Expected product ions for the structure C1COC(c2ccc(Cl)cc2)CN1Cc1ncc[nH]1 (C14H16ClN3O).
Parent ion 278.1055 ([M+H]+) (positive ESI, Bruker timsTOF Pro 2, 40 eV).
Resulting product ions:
81.045;41 [C4H5N2+] 103.055;31 [C8H7+] 125.016;56 [C7H6Cl+] 128.063;12 [C10H8+] 130.066;48 [C9H8N+] 139.032;47 [C8H8Cl+] 144.081;16 [C10H10N+] 145.089;32 [C10H11N+] 151.031;22 [C9H8Cl+] 152.027;15 [C8H7ClN+] 153.034;23 154.042;15 [C8H9ClN+] 180.058;100 [C10H11ClN+] 198.068;34 [C10H13ClNO+] 210.069;86 [C11H13ClNO+]
Ion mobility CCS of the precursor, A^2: 167.1
